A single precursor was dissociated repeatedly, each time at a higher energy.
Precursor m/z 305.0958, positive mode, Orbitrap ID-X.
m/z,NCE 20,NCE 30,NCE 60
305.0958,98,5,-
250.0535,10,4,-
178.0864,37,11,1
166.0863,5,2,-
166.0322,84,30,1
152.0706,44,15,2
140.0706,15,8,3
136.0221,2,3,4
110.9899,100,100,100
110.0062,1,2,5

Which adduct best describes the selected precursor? [M+H]+. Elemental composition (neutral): C15H16N2O3S. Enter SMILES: Cc1cc(OC2CN(C(=O)c3cccs3)C2)cc(=O)n1C.
